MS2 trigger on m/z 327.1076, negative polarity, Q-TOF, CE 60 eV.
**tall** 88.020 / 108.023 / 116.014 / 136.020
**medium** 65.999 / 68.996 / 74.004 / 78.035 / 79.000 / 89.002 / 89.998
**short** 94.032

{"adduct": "[M-H]-", "neutral_mass": "328.1147", "precursor_ion": "C14H14F3N4O2-", "fragments": "136.020 C7H3FNO-, 116.014 C7H2NO-, 89.002 C6HO-, 88.020 C6H2N-, 74.004 C5N-", "formula": "C14H15F3N4O2", "rdbe": "8", "groups": "amide; pyridine; pyrazole; trifluoromethyl", "smiles": "CCCn1nccc1NC(=O)c1cccc(OCC(F)(F)F)n1"}
